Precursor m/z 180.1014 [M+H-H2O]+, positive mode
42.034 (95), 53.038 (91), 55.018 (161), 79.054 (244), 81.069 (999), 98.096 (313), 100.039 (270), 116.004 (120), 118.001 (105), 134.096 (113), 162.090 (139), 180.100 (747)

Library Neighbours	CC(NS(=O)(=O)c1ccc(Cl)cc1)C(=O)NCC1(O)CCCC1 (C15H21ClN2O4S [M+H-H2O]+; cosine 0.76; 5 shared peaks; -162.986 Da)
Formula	C10H15NO3
Fragments	162.090 C10H12NO+; 134.096 C9H12N+; 98.096 C6H12N+; 55.018 C3H3O+; 42.034 C2H4N+
Neutral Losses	H2O (water) to 162.090, CH2O2 (formic acid (or H2O + CO)) to 134.096
Groups	carboxylic acid
Smiles	CC(C)(C)c1cnc(CCC(=O)O)o1
Instrument	Orbitrap ID-X
Collision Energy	stepped or merged NCE 20/30/60
